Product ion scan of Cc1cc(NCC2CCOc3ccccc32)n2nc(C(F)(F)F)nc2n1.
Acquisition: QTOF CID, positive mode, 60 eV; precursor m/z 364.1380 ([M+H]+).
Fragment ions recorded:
<pre>
77.0395 = 10
79.0552 = 5
91.0549 = 100
107.0498 = 49 C7H7O+
117.0705 = 7
119.0861 = 15 C9H11+
127.0547 = 5 C10H7+
128.0622 = 8
129.0701 = 4 C10H9+
131.0497 = 11 C9H7O+
132.0575 = 28
147.0812 = 13 C10H11O+
</pre>
